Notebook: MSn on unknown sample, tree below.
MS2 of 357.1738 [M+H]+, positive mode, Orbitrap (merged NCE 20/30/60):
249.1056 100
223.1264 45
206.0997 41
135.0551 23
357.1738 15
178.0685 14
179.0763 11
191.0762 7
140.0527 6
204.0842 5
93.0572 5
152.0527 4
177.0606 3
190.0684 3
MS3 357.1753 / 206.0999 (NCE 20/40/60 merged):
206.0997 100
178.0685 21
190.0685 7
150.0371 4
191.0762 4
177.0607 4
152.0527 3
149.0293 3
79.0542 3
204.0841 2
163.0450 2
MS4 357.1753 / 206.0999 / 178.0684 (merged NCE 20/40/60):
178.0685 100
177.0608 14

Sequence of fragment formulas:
C19H25N4OS+, minus C7H9N3O gives C12H16NS+, minus C2H4 gives C10H12NS+
Neutral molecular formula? C19H24N4OS
Give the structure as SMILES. O=C(NCc1ccncc1)N1CCC(c2nc3c(s2)CCCC3)CC1
